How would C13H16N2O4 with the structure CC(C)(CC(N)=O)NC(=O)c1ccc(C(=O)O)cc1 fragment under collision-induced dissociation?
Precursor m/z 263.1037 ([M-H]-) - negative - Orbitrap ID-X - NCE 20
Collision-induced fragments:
[
263.103: 1.000 = C13H15N2O4-
120.045: 0.526 = C7H6NO-
58.029: 0.450 = C2H4NO-
160.076: 0.309 = C10H10NO-
164.035: 0.077 = C8H6NO3-
219.113: 0.068 = C12H15N2O2-
41.998: 0.066 = CNO-
204.066: 0.037 = C11H10NO3-
98.061: 0.023 = C5H8NO-
]
